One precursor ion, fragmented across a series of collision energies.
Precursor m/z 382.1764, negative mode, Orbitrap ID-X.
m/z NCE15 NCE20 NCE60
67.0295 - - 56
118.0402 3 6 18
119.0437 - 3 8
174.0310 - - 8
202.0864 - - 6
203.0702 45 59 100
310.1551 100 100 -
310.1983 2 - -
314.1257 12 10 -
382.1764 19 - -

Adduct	[M-H]-
Fragments	310.1551 C18H20N3O2-, 67.0295 C3H3N2-
Formula	C21H25N3O4
Smiles	CCCc1cc(=O)oc2cc(OC(C)C(=O)NCCCn3ccnc3)ccc12
Name	N-[3-(1H-imidazol-1-yl)propyl]-2-[(2-oxo-4-propyl-2H-chromen-7-yl)oxy]propanamide
